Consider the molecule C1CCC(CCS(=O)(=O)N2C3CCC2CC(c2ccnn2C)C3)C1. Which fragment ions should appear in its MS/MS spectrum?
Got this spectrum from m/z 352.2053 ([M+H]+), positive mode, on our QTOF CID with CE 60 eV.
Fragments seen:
68.050:3[C4H6N+] 82.066:6[C5H8N+] 83.062:10[C4H7N2+] 95.061:16[C5H7N2+] 109.077:24[C6H9N2+] 110.097:3[C7H12N+] 123.092:100[C7H11N2+] 149.108:3[C9H13N2+] 192.150:3[C11H18N3+]
Collision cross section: 192.4
